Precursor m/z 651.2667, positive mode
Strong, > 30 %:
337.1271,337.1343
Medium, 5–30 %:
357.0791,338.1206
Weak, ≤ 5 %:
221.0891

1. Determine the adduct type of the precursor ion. [2M+Na]+
2. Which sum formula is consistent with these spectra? C16H18N4O3
3. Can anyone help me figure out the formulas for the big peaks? 337.1271 C16H18N4NaO3+
4. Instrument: Bruker timsTOF Pro 2
5. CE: 20 eV
6. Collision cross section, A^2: 234.8
